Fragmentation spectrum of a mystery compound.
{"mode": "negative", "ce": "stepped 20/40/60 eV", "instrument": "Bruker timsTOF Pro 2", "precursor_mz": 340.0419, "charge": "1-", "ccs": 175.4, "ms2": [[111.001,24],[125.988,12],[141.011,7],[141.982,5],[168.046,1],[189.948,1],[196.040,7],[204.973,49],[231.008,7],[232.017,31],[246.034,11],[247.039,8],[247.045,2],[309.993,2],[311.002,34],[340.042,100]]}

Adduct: [M-H]-
Formula: C15H16ClNO4S
Smiles: CCOc1ccccc1NS(=O)(=O)c1ccc(Cl)c(OC)c1
Name: 4-chloro-N-(2-ethoxyphenyl)-3-methoxybenzene-1-sulfonamide
